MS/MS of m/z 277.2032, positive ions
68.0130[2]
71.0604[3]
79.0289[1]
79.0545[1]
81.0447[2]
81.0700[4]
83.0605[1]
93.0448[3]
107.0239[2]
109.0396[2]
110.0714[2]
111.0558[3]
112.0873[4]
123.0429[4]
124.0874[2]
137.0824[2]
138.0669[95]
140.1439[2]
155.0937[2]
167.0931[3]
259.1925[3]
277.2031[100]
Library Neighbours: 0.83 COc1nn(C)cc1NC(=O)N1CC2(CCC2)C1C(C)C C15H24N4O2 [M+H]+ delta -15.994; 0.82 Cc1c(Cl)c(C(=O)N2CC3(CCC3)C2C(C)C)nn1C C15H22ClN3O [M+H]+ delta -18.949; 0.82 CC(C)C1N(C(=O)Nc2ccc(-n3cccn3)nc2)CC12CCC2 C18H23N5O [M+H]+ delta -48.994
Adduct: [M+H]+
Formula: C15H24N4O
Fragments: 138.0669 C6H8N3O+, 123.0429 C5H5N3O+, 112.0873 C5H10N3+
Rdbe: 6
Smiles: C1CCCC(C2CC2NC(=O)c2c(C)nn(C)c2N)C1
Instrument: Bruker timsTOF Pro 2
Collision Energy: 20/40/60 eV combined
Ccs: 178.0
